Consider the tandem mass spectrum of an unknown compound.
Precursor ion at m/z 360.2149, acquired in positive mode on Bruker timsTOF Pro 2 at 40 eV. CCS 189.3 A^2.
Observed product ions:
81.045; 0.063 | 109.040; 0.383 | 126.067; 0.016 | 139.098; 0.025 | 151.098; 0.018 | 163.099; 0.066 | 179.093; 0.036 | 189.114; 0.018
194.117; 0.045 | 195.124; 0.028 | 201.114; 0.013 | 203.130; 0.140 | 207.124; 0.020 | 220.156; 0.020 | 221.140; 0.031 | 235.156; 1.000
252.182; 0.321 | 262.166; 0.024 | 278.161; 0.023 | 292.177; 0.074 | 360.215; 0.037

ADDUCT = [M+H]+
FORMULA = C17H25N7O2
GROUPS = amide; methoxy; aniline nitrogen; pyrrolidine; imidazole; pyrimidine
SMILES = C(NC(=O)Cn1ccnc1)C1CC(OC)CN1c1cc(N(C)C)ncn1
